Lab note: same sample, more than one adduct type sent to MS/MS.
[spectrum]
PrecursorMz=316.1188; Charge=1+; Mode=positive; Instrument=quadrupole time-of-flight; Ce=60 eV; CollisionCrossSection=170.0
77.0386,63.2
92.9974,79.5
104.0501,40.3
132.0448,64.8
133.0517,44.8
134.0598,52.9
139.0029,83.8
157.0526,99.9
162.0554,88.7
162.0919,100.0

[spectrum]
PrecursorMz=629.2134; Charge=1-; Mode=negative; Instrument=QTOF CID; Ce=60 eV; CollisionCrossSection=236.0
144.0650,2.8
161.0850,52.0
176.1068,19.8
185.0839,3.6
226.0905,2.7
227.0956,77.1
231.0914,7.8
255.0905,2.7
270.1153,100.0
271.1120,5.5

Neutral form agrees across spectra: 315.1115 from 316.1188 as [M+H]+; 315.1103 from 629.2134 as [2M-H]-.
Q: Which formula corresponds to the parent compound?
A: C17H17NO5
Q: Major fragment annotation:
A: from the [2M-H]- precursor, 176.1068 C11H14NO-; 161.0850 C10H11NO-
Q: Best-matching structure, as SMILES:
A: COc1ccc2c(c1)CCCCN2C(=O)c1cc(C(=O)O)co1
Q: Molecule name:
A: 5-(7-methoxy-2,3,4,5-tetrahydro-1H-1-benzazepine-1-carbonyl)furan-3-carboxylic acid
